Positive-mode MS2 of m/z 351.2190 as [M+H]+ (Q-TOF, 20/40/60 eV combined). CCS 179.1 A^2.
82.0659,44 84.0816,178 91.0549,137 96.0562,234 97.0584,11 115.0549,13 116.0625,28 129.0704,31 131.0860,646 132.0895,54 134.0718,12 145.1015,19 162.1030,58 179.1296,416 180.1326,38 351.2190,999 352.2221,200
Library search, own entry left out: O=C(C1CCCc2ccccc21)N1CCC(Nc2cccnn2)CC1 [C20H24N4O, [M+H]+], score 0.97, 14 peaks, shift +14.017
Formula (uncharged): C21H26N4O
Fragmentation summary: 179.1296 C9H15N4+, 162.1030 C9H12N3+, 131.0860 C10H11+, 129.0704 C10H9+, 96.0562 C4H6N3+, 91.0549 C7H7+, 84.0816 C5H10N+, 82.0659 C5H8N+
Which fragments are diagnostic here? 91.0549 = benzyl/tropylium, 84.0816 = tetrahydropyridinium (piperidine type)
Can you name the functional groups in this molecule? amide; benzene ring; piperidine
Molecular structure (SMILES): c12ccccc1C(CC(=O)N1CCC(Nc3cccnn3)CC1)CCC2
